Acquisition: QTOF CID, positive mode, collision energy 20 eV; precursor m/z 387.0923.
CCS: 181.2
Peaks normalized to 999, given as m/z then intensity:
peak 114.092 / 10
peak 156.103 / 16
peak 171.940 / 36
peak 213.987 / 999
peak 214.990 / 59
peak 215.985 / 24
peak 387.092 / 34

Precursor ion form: [M+H]+
exact_mass_neutral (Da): 386.0841
Fragmentation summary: 213.987 C8H9BrNO+, 171.940 C5H3BrNO+
Elemental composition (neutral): C16H23BrN2O4
Compute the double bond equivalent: 6
Can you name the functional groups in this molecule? carboxylic acid; amide; aryl bromide
Identify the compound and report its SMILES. CC(C)n1cc(Br)cc1C(=O)N(CCC(=O)O)C1CCOCC1
What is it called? 3-{1-[4-bromo-1-(propan-2-yl)-1H-pyrrol-2-yl]-N-(oxan-4-yl)formamido}propanoic acid
